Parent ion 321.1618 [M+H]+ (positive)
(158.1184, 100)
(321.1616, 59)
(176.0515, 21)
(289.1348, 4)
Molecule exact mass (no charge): 320.1536. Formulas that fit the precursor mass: C9H23ClF2N6O2 (+1.9 ppm), C8H23F2N6O3P (+2.5 ppm), C17H21FN2O3 (+2.8 ppm), C15H18F2N6 (-4.9 ppm); 36 CHNOPSFCl formulas within 10 ppm. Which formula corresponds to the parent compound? C17H21FN2O3. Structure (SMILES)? COCC1CC(OC)CN1Cc1ncc(-c2ccccc2F)o1. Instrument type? Bruker timsTOF Pro 2. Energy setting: 20 eV. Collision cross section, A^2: 175.1.
